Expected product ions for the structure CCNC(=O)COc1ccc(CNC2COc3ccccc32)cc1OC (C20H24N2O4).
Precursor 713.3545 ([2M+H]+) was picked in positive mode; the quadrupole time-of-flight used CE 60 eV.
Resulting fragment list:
222.1149   100, 164.1080   6
119.0505   24, 86.0598   34
CCS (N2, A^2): 261.6
